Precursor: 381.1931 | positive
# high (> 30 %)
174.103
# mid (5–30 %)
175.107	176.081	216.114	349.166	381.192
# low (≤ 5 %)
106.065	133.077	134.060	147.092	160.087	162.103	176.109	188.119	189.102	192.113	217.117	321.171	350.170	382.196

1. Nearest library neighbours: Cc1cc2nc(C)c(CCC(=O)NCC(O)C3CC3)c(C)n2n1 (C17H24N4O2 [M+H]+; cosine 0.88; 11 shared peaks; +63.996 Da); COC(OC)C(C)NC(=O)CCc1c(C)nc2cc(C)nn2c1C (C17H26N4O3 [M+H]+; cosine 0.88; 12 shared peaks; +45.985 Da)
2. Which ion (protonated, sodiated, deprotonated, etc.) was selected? [M+H]+
3. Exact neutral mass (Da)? 380.1848
4. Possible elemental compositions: C18H25FN4O4 (-0.4 ppm), C21H24N4O3 (+2.6 ppm), C17H32O7S (-2.8 ppm), C18H28ClF3N2O (+4.2 ppm), C20H29ClF4 (-9.4 ppm); 66 CHNOPSFCl formulas within 10 ppm
5. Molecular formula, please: C21H24N4O3
6. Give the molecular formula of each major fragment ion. 349.166 C20H21N4O2+; 216.114 C12H14N3O+; 174.103 C10H12N3+
7. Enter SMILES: COC(=O)c1cccc(NC(=O)CCc2c(C)nc3cc(C)nn3c2C)c1C
8. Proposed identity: methyl 2-methyl-3-(3-{2,5,7-trimethylpyrazolo[1,5-a]pyrimidin-6-yl}propanamido)benzoate
9. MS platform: Bruker timsTOF Pro 2
10. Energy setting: 40 eV
11. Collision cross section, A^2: 183.3
